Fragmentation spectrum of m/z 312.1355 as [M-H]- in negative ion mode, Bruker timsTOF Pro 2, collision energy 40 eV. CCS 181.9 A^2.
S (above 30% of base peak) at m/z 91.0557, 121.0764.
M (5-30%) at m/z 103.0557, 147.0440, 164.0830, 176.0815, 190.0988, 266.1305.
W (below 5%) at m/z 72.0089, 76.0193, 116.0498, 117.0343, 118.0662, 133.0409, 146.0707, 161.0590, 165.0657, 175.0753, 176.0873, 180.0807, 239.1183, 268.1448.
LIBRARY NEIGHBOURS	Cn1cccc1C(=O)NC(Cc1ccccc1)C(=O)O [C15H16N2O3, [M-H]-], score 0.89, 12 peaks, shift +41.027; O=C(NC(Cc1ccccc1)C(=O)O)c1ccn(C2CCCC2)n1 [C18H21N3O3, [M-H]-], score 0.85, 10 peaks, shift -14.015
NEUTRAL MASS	313.1426
CANDIDATE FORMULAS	C17H19N3O3 (+0.4 ppm), C11H25Cl2N5O (-2.7 ppm), C12H19F4N3O2 (+4.6 ppm), C12H28ClN3S2 (+4.7 ppm), C12H25F2N3S2 (-9.6 ppm); 36 CHNOPSFCl formulas within 10 ppm
FORMULA	C17H19N3O3
FRAGMENTS	266.1305 C16H16N3O-; 147.0440 C9H7O2-; 121.0764 C7H9N2-; 103.0557 C8H7-; 91.0557 C7H7-
NAME	(2R)-2-{[6-(dimethylamino)pyridin-3-yl]formamido}-3-phenylpropanoic acid
SMILES	CN(C)c1ccc(C(=O)NC(Cc2ccccc2)C(=O)O)cn1
